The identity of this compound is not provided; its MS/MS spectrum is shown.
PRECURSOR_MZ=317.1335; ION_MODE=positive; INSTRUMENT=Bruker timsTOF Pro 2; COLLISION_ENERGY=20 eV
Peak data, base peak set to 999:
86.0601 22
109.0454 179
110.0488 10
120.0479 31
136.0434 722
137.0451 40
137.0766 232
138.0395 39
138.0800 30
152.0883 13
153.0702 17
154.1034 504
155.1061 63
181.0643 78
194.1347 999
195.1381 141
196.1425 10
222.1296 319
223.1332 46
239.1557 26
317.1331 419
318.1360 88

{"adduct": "[M+H]+", "neutral_mass": "316.1257", "precursor_ion": "C14H22FN2O3S+", "fragments": "222.1296 C13H17FNO+; 194.1347 C12H17FN+; 154.1034 C9H13FN+; 137.0766 C9H10F+; 136.0434 C4H10NO2S+", "diagnostic_ions": "109.0454 = fluorobenzyl", "formula": "C14H21FN2O3S", "rdbe": "5", "groups": "amide, sulfonamide, benzene ring, aryl fluoride", "smiles": "c1(CC(C)NC(=O)C(C)(C)NS(C)(=O)=O)ccccc1F"}
